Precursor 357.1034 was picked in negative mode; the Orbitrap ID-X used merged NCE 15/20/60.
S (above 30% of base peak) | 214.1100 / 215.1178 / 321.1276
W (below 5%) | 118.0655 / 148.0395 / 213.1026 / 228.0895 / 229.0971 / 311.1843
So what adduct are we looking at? [M+Cl]-. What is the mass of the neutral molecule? 322.1351. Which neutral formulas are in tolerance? C17H15FN6 (-0.7 ppm), C18H23ClO3 (+1.3 ppm), C8H21ClF2N6O3 (+2.6 ppm), C14H24F2N2S2 (-2.8 ppm), C16H22N2O3S (-3.5 ppm); 24 CHNOPSFCl formulas within 5 ppm. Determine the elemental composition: C16H22N2O3S. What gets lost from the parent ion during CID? ClH (hydrogen chloride) to 321.1276. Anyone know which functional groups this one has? amide, aniline nitrogen, sulfonamide, benzene ring. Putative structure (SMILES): CC(C)S(=O)(=O)Nc1ccc2c(c1)CN(C(=O)C1CC1)CC2.
